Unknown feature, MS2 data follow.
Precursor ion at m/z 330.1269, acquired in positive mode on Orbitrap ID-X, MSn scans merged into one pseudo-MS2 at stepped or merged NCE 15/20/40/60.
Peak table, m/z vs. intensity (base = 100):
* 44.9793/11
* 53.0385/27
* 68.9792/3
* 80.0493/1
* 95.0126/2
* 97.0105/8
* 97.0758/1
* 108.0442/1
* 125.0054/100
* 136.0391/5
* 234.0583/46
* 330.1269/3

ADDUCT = [M+H]+
FORMULA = C17H19N3O2S
SMILES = Cc1csc(C(=O)NCC(c2ccco2)n2nc(C)cc2C)c1
